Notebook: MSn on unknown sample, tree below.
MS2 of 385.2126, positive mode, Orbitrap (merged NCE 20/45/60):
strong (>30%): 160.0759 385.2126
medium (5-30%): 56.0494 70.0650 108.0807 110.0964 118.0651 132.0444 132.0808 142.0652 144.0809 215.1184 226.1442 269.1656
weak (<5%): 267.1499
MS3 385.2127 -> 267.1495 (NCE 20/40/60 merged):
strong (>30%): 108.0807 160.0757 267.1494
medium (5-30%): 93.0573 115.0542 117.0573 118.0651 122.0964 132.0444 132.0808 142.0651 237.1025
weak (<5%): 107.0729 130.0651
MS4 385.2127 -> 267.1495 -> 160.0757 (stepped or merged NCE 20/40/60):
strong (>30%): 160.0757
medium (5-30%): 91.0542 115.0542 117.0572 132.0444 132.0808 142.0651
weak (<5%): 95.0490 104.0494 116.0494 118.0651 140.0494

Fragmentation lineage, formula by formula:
C22H29N2O4+ -(C5H10O3)-> C17H19N2O+ -(C7H9N)-> C10H10NO+
Adduct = [M+H]+
Formula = C22H28N2O4
Class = Organoheterocyclic compounds / Indolizidines
Smiles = CCC1CN2CCC3(C(=O)Nc4ccccc43)C2CC1C(=COC)C(=O)OC
